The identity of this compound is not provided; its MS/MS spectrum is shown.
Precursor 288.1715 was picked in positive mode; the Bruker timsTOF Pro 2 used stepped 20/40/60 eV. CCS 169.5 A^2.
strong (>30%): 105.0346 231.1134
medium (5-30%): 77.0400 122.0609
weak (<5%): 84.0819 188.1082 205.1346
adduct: [M+H]+
formula: C16H21N3O2
smiles: N1(C(=O)NC2CC2)CCC(NC(=O)c2ccccc2)CC1
name: 4-benzamido-N-cyclopropylpiperidine-1-carboxamide
